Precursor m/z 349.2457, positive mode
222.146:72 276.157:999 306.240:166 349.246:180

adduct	[M+H]+
neutral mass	348.2386
candidate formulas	C16H28N8O (-0.5 ppm), C20H35ClF2 (-3.2 ppm), C11H28F4N8 (+3.2 ppm); 8 CHNOPSFCl formulas within 5 ppm
formula	C16H28N8O
rdbe	7
smiles	CCNc1nc(NC(C)C)nc(N(C#N)C(C)C(=O)N(CC)CC)n1
instrument	Orbitrap ID-X
collision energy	20% (normalized)
